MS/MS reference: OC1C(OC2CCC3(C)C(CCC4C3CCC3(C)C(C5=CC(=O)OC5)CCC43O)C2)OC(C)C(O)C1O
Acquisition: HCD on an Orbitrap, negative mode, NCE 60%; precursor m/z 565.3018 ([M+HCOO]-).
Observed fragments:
**abundant, over 30%** 44.998 [CHO2-],59.014 [C2H3O2-],71.013 [C3H3O2-]
**less abundant, 5 to 30%** 73.029 [C3H5O2-],85.029 [C4H5O2-],89.024 [C3H5O3-],99.008 [C4H3O3-],101.024 [C4H5O3-],296.068,308.068,326.078,373.237 [C23H33O4-]
